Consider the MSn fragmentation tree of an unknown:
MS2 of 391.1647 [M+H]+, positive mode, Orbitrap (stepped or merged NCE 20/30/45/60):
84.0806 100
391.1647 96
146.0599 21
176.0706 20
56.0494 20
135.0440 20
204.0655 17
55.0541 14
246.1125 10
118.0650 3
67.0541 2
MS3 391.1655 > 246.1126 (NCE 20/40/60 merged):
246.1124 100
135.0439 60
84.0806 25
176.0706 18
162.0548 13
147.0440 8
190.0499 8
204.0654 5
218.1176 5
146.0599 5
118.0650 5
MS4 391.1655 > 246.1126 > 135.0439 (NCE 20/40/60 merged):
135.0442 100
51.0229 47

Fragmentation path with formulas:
C23H23N2O4+ -(C9H7NO)-> C14H16NO3+ -(C6H9NO)-> C8H7O2+
- Proposed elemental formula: C23H22N2O4
- Compound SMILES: O=C(Cc1ccc2c(c1)OCO2)N1CCC(Oc2cccc3cccnc23)CC1
